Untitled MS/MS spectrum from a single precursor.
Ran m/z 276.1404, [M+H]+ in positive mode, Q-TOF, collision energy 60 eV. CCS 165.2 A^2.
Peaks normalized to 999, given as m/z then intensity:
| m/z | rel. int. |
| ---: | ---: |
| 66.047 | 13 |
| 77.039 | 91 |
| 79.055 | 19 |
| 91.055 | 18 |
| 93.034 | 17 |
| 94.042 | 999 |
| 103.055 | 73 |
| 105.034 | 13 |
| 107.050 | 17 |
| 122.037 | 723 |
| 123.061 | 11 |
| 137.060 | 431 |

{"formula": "C16H18FNO2", "smiles": "c1ccc(C(C)NCc2ccc(OC)c(O)c2)c(F)c1"}
